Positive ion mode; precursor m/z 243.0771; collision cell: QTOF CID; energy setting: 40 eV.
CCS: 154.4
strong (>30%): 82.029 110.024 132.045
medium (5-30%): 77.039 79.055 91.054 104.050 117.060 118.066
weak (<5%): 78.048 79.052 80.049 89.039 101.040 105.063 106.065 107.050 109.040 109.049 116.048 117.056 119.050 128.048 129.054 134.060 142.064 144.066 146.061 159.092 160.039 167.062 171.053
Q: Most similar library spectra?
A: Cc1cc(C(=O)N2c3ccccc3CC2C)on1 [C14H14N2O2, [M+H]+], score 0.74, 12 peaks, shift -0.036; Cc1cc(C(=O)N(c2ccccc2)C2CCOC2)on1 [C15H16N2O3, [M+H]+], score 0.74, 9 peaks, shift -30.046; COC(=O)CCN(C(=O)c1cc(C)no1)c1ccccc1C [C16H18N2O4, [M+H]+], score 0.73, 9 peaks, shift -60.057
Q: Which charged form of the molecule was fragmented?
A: [M+H-H2O]+
Q: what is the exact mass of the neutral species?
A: 260.0797
Q: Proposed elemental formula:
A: C13H12N2O4
Q: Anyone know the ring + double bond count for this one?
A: 9
Q: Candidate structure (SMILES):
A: Cc1cc(C(=O)Nc2ccc(C)c(C(=O)O)c2)on1
